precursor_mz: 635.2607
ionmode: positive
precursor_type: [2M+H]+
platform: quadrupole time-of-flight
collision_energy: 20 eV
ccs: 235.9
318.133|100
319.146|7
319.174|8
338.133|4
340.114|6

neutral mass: 317.1263
formula: C17H19NO5
